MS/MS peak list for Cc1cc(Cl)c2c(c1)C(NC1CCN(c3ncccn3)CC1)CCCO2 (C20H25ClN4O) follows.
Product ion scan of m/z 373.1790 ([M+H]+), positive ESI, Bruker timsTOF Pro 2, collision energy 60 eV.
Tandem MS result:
DOMINANT [>30%]: 139.031,145.066,159.081,160.089
INTERMEDIATE [5-30%]: 91.055,108.056,116.062,131.086,134.072,141.070,144.058,155.026
Ion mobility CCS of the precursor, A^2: 188.5
